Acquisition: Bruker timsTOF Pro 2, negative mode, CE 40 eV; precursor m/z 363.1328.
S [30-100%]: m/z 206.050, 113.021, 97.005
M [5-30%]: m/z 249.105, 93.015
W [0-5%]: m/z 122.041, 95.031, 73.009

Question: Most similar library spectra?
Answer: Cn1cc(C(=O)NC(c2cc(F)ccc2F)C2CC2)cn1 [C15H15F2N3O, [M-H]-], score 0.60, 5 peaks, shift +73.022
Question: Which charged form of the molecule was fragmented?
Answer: [M-H]-
Question: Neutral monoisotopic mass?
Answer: 364.1399
Question: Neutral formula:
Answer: C19H19F3N2O2
Question: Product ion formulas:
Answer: 249.105 C13H14FN2O2-, 206.050 C10H7FN2O2-, 113.021 C6H3F2-
Question: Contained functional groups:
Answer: amide; benzene ring; aryl fluoride
Question: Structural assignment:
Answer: CC(C)C(NC(=O)c1c(F)cccc1F)C(=O)NCc1ccc(F)cc1
